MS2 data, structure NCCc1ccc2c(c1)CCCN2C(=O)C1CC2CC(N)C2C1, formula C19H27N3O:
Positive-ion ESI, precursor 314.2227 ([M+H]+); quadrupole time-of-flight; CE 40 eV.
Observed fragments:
91.054(14)|93.070(21)|121.065(8)|132.082(10)|146.063(5)|146.099(4)|159.058(3)|160.112(100)|161.121(3)|175.086(13)|186.093(3)|187.089(3)|201.106(3)|203.119(4)|280.173(4)|297.194(11).
